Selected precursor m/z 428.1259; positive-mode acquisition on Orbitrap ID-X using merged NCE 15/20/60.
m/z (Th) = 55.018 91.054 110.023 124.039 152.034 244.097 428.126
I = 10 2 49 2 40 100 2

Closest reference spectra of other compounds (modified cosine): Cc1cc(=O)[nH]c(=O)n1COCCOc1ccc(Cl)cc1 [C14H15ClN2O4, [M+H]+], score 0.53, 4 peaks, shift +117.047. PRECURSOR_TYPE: [M+H]+. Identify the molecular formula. C23H22ClNO5. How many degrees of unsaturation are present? 13. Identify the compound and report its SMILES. CC(OC(=O)CCN1C(=O)C2C3C=CC(C4CC34)C2C1=O)C(=O)c1cccc(Cl)c1.
